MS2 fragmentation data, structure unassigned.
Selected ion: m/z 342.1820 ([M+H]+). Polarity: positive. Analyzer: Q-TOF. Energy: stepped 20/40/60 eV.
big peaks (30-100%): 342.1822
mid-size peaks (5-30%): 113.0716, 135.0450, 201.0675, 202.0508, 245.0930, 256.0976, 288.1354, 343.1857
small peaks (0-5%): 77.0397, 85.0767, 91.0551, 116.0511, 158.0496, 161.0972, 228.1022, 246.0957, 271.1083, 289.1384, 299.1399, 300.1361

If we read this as [M+H]+, the neutral should be 342.1820 - 1.0073 = 341.1747 Da.
At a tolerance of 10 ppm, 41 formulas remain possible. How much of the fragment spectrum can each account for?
C12H23N9OS +0.3 ppm, 81%
C19H23N3O3 +2.3 ppm, 81%
C14H24ClN7O +4.8 ppm, 77%
C13H24N7O2P +5.3 ppm, 71%
Rather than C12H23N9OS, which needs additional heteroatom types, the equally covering C19H23N3O3 is selected (+2.3 ppm, RDBE 10).
Product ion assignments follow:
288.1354 C15H18N3O3+, loss of C4H6
256.0976 C15H14NO3+, loss of C4H10N2
245.0930 C13H13N2O3+, loss of C6H11N
202.0508 C11H8NO3+, loss of C8H16N2
113.0716 C5H9N2O+, loss of C14H15NO2
Parts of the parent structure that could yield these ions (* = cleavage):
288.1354 *N1CCN(C(=O)c2cc(-c3ccccc3OC)on2)CC1
202.0508 *C(=O)c1cc(-c2ccccc2OC)on1
113.0716 *C(=O)N1CCN(*)CC1
Taken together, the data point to C(C1CC1)N1CCN(C(=O)c2cc(-c3ccccc3OC)on2)CC1 (C19H23N3O3).
